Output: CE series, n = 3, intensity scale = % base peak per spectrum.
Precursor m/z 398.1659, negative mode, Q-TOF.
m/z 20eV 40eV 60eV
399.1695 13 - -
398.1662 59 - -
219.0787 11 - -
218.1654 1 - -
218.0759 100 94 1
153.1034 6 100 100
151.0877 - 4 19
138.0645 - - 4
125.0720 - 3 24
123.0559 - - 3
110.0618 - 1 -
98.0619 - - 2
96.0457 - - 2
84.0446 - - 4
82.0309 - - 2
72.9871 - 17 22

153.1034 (C8H13N2O-) becomes the base peak at high energy, while 218.0759 (C11H12N3S-) holds that role at low energy.
Q: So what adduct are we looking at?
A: [M-H]-
Q: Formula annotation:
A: C20H25N5O2S
Q: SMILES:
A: CC(C)(c1ccccc1)c1nnc(NC(=O)N2CCCC2C(=O)NC2CC2)s1
Q: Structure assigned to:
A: N2-cyclopropyl-N1-[5-(2-phenylpropan-2-yl)-1,3,4-thiadiazol-2-yl]pyrrolidine-1,2-dicarboxamide
